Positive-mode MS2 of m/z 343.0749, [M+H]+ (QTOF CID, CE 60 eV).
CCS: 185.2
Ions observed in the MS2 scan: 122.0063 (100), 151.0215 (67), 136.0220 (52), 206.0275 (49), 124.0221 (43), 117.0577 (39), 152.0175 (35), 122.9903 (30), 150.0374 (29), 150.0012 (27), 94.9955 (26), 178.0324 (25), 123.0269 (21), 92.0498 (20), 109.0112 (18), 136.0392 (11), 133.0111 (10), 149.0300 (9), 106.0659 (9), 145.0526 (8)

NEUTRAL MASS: 342.0674
FORMULA: C17H14N2O4S
PRECURSOR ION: C17H15N2O4S+
FRAGMENTS: 206.0275 C10H8NO2S+, 152.0175 C7H6NOS+, 151.0215 C8H7OS+, 150.0374 C8H8NS+, 136.0220 C7H6NS+, 124.0221 C6H6NS+, 122.0063 C6H4NS+, 117.0577 C8H7N+
NAME: N-(1,3-dioxaindan-5-yl)-4-oxo-2,3,4,5-tetrahydro-1,5-benzothiazepine-7-carboxamide
SMILES: O=C1CCSc2ccc(C(=O)Nc3ccc4c(c3)OCO4)cc2N1
